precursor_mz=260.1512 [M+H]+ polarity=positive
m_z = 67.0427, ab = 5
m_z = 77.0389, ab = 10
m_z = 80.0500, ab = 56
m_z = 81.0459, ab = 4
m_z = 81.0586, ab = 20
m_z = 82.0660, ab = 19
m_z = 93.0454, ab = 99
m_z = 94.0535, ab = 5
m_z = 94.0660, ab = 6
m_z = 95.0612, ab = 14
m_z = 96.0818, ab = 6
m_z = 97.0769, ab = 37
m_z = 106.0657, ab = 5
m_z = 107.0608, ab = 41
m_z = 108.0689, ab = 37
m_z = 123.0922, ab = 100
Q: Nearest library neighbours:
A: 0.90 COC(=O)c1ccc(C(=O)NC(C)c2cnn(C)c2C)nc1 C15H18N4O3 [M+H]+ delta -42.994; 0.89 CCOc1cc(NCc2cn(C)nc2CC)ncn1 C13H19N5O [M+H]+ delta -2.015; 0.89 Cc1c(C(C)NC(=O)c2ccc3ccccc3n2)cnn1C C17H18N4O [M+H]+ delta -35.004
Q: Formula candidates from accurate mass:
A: C13H17N5O (+2.4 ppm), C8H17F4N5 (+7.4 ppm), C12H21NO5 (+7.5 ppm); 8 CHNOPSFCl formulas within 10 ppm
Q: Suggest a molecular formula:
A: C13H17N5O
Q: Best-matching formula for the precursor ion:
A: C13H18N5O+
Q: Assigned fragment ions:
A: 123.0922 C7H11N2+, 108.0689 C6H8N2+, 107.0608 C6H7N2+, 97.0769 C5H9N2+, 95.0612 C5H7N2+, 94.0660 C6H8N+, 93.0454 C5H5N2+, 80.0500 C5H6N+
Q: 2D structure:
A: Cc1cnc(C(=O)NC(C)c2cnn(C)c2C)cn1
Q: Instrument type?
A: Bruker timsTOF Pro 2
Q: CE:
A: 60 eV
Q: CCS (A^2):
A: 166.5
